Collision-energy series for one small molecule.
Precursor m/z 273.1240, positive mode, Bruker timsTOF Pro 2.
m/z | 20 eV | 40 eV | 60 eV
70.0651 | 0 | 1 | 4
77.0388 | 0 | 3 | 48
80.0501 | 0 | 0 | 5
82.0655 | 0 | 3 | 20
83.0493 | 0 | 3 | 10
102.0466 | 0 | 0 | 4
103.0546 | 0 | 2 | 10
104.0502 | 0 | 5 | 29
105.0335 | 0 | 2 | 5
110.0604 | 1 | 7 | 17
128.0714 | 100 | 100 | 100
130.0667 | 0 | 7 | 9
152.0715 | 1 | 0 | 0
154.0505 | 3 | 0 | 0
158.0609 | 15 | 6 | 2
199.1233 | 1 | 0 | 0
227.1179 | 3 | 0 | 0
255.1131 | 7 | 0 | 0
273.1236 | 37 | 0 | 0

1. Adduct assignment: [M+H]+
2. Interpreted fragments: 158.0609 C10H8NO+, 128.0714 C6H10NO2+, 110.0604 C6H8NO+, 83.0493 C5H7O+, 82.0655 C5H8N+, 77.0388 C6H5+
3. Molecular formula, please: C15H16N2O3
4. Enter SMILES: O=C(O)C1CCN(Cc2cc(-c3ccccc3)no2)C1
5. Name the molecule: 1-[(3-phenyl-1,2-oxazol-5-yl)methyl]pyrrolidine-3-carboxylic acid
